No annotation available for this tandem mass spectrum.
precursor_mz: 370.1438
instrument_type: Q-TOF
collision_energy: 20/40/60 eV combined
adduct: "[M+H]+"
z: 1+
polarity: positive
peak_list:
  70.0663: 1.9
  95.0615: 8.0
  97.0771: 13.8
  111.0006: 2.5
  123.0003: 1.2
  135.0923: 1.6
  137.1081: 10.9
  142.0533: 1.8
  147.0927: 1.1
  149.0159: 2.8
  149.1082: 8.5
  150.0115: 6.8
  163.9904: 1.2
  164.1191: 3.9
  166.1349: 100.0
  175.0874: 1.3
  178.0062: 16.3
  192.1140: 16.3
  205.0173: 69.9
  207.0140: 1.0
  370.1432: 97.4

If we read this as [M+H]+, the neutral should be 370.1438 - 1.0073 = 369.1365 Da.
Tolerance 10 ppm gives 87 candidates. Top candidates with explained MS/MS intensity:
C14H17F2N7O3 +1.2 ppm, 100%
C17H19N7OS -1.8 ppm, 100%
C19H20ClN5O +2.4 ppm, 100%
Fragment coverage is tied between C19H20ClN5O and C14H17F2N7O3; the assignment is C19H20ClN5O (+2.4 ppm, RDBE 12).
Major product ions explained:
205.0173 C10H6ClN2O+, loss of C9H15N3
192.1140 C10H14N3O+, loss of C9H7ClN2
166.1349 C9H16N3+, loss of C10H5ClN2O
149.1082 C9H13N2+, loss of C10H8ClN3O
137.1081 C8H13N2+, loss of C11H8ClN3O
97.0771 C5H9N2+, loss of C14H12ClN3O
95.0615 C5H7N2+, loss of C14H14ClN3O
Bond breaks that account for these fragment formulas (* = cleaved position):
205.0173 *C(=O)c1c[nH]nc1-c1cccc(Cl)c1
192.1140 *C(=O)N1CCCC(c2cc(C)n[nH]2)C1
166.1349 *N1CCCC(c2cc(C)n[nH]2)C1
149.1082 *CCCC(C*)c1cc(C)n[nH]1
Pretty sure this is 1-[3-(3-chlorophenyl)-1H-pyrazole-4-carbonyl]-3-(3-methyl-1H-pyrazol-5-yl)piperidine, C19H20ClN5O, SMILES c1c(C)n[nH]c1C1CCCN(C(=O)c2c[nH]nc2-c2cccc(Cl)c2)C1.
